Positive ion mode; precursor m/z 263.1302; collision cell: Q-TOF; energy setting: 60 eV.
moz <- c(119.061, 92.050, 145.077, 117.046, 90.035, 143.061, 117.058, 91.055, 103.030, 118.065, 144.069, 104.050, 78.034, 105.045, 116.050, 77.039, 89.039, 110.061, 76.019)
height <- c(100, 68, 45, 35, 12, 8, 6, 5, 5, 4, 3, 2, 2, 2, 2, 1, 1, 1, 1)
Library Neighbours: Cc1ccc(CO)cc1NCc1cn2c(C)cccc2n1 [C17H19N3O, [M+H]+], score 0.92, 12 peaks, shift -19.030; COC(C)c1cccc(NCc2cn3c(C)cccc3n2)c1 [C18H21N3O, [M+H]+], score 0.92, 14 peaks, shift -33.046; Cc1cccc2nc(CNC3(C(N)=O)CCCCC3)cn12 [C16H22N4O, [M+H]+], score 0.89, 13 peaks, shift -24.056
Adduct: [M+H]+
Formula: C16H14N4
Fragments: 145.077 C9H9N2+, 119.061 C7H7N2+, 92.050 C6H6N+
Groups: aniline nitrogen; nitrile; benzene ring; pyridine; imidazole
Smiles: Cc1cccc2nc(CNc3cccc(C#N)c3)cn12
Name: 3-[({5-methylimidazo[1,2-a]pyridin-2-yl}methyl)amino]benzonitrile
